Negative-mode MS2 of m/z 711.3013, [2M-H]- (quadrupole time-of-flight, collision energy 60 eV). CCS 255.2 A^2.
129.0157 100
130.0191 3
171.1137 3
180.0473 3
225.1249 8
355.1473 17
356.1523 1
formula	C17H22F2N2O4
fragments	355.1473 C17H21F2N2O4-, 225.1249 C11H17N2O3-, 171.1137 C8H15N2O2-, 129.0157 C6H3F2O-
smiles	CC(Oc1cccc(F)c1F)C(=O)N1CCN(CCCC(=O)O)CC1
